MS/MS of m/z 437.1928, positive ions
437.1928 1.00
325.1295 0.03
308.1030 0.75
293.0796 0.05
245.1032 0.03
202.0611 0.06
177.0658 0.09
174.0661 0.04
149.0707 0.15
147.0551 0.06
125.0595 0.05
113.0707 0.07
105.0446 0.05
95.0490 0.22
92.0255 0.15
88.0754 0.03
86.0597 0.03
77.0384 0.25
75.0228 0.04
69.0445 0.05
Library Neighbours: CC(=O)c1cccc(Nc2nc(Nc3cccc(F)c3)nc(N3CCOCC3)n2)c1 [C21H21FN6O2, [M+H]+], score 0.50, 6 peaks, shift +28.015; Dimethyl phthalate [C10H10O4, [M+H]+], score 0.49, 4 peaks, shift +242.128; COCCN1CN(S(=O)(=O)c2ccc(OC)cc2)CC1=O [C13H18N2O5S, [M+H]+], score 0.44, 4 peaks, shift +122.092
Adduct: [M+H]+
Formula: C22H24N6O4
Diagnostic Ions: 77.0384 = phenyl
Smiles: COC(=O)c1ccc(Nc2nc(Nc3cccc(OC)c3)nc(N3CCOCC3)n2)cc1
Instrument: Orbitrap ID-X, MSn scans merged into one pseudo-MS2
Collision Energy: NCE 20/40/60 merged
